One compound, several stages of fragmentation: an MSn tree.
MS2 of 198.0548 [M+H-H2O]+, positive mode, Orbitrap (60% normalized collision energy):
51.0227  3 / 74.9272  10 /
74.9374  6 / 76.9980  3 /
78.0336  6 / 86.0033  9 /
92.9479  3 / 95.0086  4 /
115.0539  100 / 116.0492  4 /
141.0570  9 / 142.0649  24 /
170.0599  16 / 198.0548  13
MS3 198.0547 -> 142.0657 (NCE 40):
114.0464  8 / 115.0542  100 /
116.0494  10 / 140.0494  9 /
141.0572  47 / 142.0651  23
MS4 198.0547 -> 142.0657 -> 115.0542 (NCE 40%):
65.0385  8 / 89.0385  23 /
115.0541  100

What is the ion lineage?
C12H8NO2+ -(C2O2)-> C10H8N+ -(CHN)-> C9H7+
From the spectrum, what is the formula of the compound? C12H9NO3. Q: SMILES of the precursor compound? O=C(O)c1ncccc1Oc1ccccc1.
